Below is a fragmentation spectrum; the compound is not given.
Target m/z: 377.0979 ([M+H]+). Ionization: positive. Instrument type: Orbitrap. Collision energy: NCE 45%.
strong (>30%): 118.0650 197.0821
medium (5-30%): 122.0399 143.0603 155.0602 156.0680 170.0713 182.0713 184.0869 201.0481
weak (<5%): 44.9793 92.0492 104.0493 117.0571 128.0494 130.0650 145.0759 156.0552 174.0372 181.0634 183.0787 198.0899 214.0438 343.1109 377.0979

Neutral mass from [M+H]+: 377.0979 - 1.0073 = 376.0906 Da.
79 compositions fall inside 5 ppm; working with C19H13FN6S (-0.1 ppm; RDBE 16).
Taking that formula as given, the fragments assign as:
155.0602 C10H7N2+, loss of C9H7FN4S
143.0603 C9H7N2+, loss of C10H7FN4S
Here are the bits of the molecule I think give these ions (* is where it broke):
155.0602 *c1cnn(-c2ccccc2)c1C
143.0603 *c1cnn(-c2ccccc2)c1*
These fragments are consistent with 3-(3-fluorophenyl)-6-(5-methyl-1-phenyl-1H-pyrazol-4-yl)[1,2,4]triazolo[3,4-b][1,3,4]thiadiazole, C19H13FN6S (c1ccc(F)cc1-c1nnc2sc(-c3cnn(-c4ccccc4)c3C)nn12).
